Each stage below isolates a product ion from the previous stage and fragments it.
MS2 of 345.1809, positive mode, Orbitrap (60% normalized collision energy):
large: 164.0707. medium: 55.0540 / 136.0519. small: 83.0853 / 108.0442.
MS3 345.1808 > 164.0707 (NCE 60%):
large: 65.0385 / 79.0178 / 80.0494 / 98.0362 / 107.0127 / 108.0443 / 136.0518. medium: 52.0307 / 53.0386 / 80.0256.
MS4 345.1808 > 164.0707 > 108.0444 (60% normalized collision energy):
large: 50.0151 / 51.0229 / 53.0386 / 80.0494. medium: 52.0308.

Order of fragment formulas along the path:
C19H25N2O4+ -(C10H15NO2)-> C9H10NO2+ -(C3H4O)-> C6H6NO+
Adduct	[M+H]+
Formula	C19H24N2O4
Smiles	CC(NC(=O)C1CC(=O)N(c2ccc3c(c2)OCCO3)C1)C1CCC1
